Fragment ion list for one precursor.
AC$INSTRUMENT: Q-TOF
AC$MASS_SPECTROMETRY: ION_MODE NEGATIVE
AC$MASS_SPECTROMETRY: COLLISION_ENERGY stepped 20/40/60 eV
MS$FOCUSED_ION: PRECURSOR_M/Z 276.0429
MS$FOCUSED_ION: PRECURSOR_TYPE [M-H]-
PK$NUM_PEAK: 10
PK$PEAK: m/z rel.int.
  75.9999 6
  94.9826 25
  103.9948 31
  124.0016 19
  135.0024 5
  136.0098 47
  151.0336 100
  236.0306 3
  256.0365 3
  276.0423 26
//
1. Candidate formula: C10H10F3N3OS
2. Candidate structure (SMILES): Cc1nn(C)c2sc(C(=O)NCC(F)(F)F)cc12
